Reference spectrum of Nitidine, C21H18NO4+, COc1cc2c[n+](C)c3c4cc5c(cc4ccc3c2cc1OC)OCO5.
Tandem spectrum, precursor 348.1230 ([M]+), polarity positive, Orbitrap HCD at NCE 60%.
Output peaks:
<246.0919, 0.12> <274.0872, 0.12> [C18H12NO2+] <275.0949, 0.35> [C18H13NO2+] <290.0823, 0.50> [C18H12NO3+] <304.0977, 0.84> [C19H14NO3+] <318.0771, 0.20> [C19H12NO4+] <332.0928, 1.00> [C20H14NO4+].
